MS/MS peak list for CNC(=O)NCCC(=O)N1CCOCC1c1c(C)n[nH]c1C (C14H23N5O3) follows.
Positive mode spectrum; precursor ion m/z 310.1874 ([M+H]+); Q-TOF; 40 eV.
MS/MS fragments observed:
strong (>30%): 86.0607 [C4H8NO+] 139.0871 [C7H11N2O+] 141.0668 [C6H9N2O2+]
medium (5-30%): 97.0404 [C4H5N2O+] 98.0605 [C5H8NO+] 110.0842 [C6H10N2+] 182.1293 [C9H16N3O+]
weak (<5%): 87.0555 [C3H7N2O+] 109.0764 [C6H9N2+] 115.0871 [C5H11N2O+] 121.0769 [C7H9N2+] 123.0920 [C7H11N2+] 129.0666 [C5H9N2O2+] 165.1030 [C9H13N2O+]
CCS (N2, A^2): 166.7
